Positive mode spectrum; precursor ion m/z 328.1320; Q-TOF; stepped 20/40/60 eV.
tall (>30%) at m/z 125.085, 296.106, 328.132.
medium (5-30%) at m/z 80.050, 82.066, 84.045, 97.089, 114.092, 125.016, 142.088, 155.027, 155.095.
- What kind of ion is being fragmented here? [M+H]+
- Determine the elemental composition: C16H22ClNO4
- Propose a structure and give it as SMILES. COCC1CC(OC)CN1C(=O)COc1ccc(Cl)cc1C
